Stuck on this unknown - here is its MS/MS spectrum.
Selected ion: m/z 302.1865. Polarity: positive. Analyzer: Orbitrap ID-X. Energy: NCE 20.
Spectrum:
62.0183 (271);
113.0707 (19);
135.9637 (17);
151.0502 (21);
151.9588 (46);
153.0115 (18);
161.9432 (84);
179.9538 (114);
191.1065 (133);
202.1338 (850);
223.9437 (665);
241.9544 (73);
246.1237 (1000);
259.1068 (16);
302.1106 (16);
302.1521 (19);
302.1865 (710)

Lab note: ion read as [M+H]+, so M = 302.1865 - 1.0073 = 301.1792 Da.
5 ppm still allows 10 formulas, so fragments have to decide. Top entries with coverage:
C8H25FN7O2P +0.3 ppm, 60%
C17H23N3O2 +0.7 ppm, 61%
C10H23N9S -1.6 ppm, 43%
Result: C17H23N3O2 (+0.7 ppm, RDBE 8). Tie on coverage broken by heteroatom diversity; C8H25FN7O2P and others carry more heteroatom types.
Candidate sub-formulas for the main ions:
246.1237 C13H16N3O2+, loss of butene (C4H8)
202.1338 C12H16N3+, loss of C5H8O2 (Boc group as isobutene + CO2)
What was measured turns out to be CC(C)(C)OC(=O)N1CCCC(c2nc3ccccc3[nH]2)C1, i.e. C17H23N3O2.
